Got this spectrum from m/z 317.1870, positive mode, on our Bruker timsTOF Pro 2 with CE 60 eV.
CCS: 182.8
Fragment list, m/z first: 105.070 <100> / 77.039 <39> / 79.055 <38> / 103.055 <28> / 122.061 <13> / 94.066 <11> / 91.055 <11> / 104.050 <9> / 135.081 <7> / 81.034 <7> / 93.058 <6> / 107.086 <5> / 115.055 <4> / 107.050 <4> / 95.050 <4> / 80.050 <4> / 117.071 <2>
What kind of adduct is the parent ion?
[M+H]+
What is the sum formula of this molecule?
C18H24N2O3
Structure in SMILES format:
Cc1cc(C)cc(OCC(=O)NCC(c2ccco2)N(C)C)c1
